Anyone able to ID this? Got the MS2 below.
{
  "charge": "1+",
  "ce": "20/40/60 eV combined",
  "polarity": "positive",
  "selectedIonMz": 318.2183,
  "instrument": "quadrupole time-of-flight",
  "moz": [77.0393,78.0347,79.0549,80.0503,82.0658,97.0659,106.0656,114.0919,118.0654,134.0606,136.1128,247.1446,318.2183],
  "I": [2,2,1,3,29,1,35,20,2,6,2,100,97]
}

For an [M+H]+ ion, the uncharged species has mass 318.2183 - 1.0073 = 317.2110 Da.
How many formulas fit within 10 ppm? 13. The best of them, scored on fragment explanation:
C18H27N3O2 +2.2 ppm, 98%
C8H25F2N9O2 +3.5 ppm, 50%
C13H28ClN7 +4.9 ppm, 69%
C13H27F4N3O +6.3 ppm, 49%
C11H24FN9O +7.1 ppm, 95%
The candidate C18H27N3O2 wins on explained fragment intensity; error +2.2 ppm, RDBE 7.
Breaking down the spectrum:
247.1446 C14H19N2O2+, loss of pyrrolidine (C4H9N)
134.0606 C8H8NO+, loss of C10H20N2O
114.0919 C6H12NO+, loss of C12H16N2O
106.0656 C7H8N+, loss of C11H20N2O2
82.0658 C5H8N+, loss of C13H20N2O2
The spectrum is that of 1-[(2S,4S)-4-methoxy-2-[(pyrrolidin-1-yl)methyl]pyrrolidin-1-yl]-3-(pyridin-4-yl)propan-1-one, C18H27N3O2, SMILES C1CCCN1CC1CC(OC)CN1C(=O)CCc1ccncc1.
Mirror-image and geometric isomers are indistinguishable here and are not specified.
